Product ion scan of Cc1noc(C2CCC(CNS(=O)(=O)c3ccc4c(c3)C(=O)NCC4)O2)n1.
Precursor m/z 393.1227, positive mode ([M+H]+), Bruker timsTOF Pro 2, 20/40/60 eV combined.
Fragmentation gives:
m/e = 83.049 91.054 111.056 118.065 146.061 149.071 167.082 194.027 196.043 210.022 227.049 228.040 239.049 265.064 309.091 393.123
rel_int = 43 77 46 273 685 43 81 39 63 159 155 51 60 52 59 1000
ion = [C5H7O+] [C7H7+] [C5H7N2O+] [C8H8N+] [C9H8NO+] [C8H9N2O+] [C8H11N2O2+] [C9H8NO2S+] [C9H10NO2S+] [C9H8NO3S+] - - [C10H11N2O3S+] [C12H13N2O3S+] [C14H17N2O4S+] [C17H21N4O5S+]
